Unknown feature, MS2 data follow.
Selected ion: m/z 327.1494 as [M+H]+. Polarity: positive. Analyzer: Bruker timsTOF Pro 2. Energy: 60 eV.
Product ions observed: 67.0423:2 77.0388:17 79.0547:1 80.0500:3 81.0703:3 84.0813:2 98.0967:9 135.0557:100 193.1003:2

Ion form [M+H]+; neutral M computed as 327.1494 - 1.0073 = 326.1421.
formula_candidates=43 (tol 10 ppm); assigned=C14H22N4O3S; error=+2.6 ppm; rdbe=6
Sub-formulas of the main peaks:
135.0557 C7H7N2O+, loss of C7H16N2O2S
98.0967 C6H12N+, loss of C8H11N3O3S
80.0500 C5H6N+, loss of C9H17N3O3S
77.0388 C6H5+, loss of C8H18N4O3S
Substructures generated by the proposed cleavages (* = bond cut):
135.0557 *C(=O)c1n[nH]c2c1CCC2
98.0967 *CC1CCCCN1*
80.0500 *C1CCCCN1*
What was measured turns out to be CS(=O)(=O)NCC1CCCCN1C(=O)c1n[nH]c2c1CCC2, i.e. C14H22N4O3S.
